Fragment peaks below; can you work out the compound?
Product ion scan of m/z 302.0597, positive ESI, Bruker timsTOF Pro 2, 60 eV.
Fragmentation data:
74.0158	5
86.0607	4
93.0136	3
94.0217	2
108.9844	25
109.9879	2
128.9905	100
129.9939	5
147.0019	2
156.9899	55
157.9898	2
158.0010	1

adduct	[M+H]+
formula	C13H13ClFNO4
smiles	O=C(O)CC1COCCN1C(=O)c1ccc(F)c(Cl)c1
